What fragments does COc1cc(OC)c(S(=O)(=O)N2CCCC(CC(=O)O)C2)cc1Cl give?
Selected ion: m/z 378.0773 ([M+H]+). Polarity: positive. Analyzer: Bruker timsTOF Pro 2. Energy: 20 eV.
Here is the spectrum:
productMz:126.093 I:47 ann:C7H12NO+
productMz:143.027 I:25 ann:C7H8ClO+
productMz:171.022 I:45 ann:C8H8ClO2+
productMz:187.016 I:82
productMz:234.983 I:1000 ann:C8H8ClO4S+
productMz:360.067 I:546 ann:C15H19ClNO5S+
productMz:378.077 I:121 ann:C15H21ClNO6S+
Collision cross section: 180.9
